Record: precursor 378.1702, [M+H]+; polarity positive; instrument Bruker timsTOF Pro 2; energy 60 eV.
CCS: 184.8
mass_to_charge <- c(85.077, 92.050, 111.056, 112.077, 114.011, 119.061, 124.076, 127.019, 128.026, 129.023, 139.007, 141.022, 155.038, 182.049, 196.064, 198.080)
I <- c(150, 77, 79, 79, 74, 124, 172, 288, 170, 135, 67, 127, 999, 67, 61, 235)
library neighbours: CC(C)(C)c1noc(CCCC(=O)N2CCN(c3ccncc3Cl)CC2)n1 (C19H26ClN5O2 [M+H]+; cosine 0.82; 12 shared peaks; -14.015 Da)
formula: C18H24ClN5O2
fragments: 198.080 C9H13ClN3+; 155.038 C7H8ClN2+; 141.022 C6H6ClN2+; 129.023 C5H6ClN2+; 124.076 C7H10NO+; 119.061 C7H7N2+; 111.056 C5H7N2O+; 85.077 C4H9N2+
smiles: CCCc1noc(CCCC(=O)N2CCN(c3ccncc3Cl)CC2)n1
